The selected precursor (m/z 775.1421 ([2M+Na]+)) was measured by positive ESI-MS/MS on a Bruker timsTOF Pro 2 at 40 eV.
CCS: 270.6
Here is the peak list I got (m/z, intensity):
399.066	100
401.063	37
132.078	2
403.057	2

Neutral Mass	376.0761
Formula	C17H17ClN4O2S
Groups	thioether, benzene ring, aryl chloride
Smiles	Clc1ccc(-c2nc(CSc3nnc(C4CCCCC4)o3)no2)cc1
